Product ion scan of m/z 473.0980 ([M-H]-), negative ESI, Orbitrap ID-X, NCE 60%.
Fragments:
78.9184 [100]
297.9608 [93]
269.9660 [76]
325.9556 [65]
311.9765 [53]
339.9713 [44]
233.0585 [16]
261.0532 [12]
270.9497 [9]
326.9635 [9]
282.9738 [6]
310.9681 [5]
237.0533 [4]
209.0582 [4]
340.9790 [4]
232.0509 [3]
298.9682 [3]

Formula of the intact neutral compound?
C22H24BrFN4O2
Which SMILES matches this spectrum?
COc1cc2c(Nc3ccc(Br)cc3F)ncnc2cc1OCC1CCN(C)CC1
Which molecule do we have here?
Vandetanib
